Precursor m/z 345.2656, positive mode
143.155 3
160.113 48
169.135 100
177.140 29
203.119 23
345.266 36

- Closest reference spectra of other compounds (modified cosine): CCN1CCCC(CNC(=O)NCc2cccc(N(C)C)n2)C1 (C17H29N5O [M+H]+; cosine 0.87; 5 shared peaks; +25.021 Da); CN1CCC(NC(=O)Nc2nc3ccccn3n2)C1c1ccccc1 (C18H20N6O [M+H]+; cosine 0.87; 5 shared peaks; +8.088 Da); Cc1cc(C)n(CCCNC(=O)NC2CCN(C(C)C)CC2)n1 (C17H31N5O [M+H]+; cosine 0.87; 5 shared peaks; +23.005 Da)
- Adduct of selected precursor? [M+H]+
- What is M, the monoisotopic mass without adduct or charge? 344.2576
- What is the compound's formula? C20H32N4O
- Annotated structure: CCCN1CCC(CNC(=O)NCc2ccccc2N2CCCC2)C1
- Instrument: Bruker timsTOF Pro 2
- Energy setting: 20 eV
- CCS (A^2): 183.4
